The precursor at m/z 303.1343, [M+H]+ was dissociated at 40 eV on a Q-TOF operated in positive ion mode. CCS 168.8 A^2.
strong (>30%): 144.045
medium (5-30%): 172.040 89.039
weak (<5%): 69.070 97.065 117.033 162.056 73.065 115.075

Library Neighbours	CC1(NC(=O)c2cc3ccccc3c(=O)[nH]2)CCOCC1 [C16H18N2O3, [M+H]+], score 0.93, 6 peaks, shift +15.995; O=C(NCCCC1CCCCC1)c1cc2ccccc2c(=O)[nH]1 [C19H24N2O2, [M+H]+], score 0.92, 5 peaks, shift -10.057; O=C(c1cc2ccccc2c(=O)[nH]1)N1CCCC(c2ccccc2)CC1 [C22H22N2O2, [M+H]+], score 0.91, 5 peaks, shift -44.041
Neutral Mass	302.1267
Candidate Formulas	C16H18N2O4 (+1.2 ppm), C10H19N6O3P (+4.6 ppm), C11H24FO6P (-8.0 ppm); 41 CHNOPSFCl formulas within 10 ppm
Formula	C16H18N2O4
Fragments	172.040 C10H6NO2+; 144.045 C9H6NO+; 97.065 C6H9O+; 69.070 C5H9+
Groups	carboxylic acid; amide; benzene ring; pyridine
Smiles	CC(C)(CCC(=O)O)NC(=O)c1cc2ccccc2c(=O)[nH]1
